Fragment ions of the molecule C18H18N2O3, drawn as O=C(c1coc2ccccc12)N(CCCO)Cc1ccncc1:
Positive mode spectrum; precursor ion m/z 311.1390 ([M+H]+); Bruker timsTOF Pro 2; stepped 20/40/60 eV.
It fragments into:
m/z: 80.0499 Int.: 166 <C5H6N+>; m/z: 89.0389 Int.: 114 <C7H5+>; m/z: 93.0572 Int.: 107 <C6H7N+>; m/z: 106.0653 Int.: 40 <C7H8N+>; m/z: 107.0608 Int.: 413 <C6H7N2+>; m/z: 117.0335 Int.: 23 <C8H5O+>; m/z: 119.0612 Int.: 28 <C7H7N2+>; m/z: 120.0681 Int.: 31 <C7H8N2+>; m/z: 121.0769 Int.: 90 <C7H9N2+>; m/z: 134.0841 Int.: 54 <C8H10N2+>; m/z: 145.0289 Int.: 561 <C9H5O2+>; m/z: 165.1027 Int.: 160 <C9H13N2O+>; m/z: 166.1101 Int.: 144 <C9H14N2O+>; m/z: 196.0761 Int.: 43 <C13H10NO+>; m/z: 252.0896 Int.: 34 <C15H12N2O2+>; m/z: 311.1395 Int.: 999 <C18H19N2O3+>
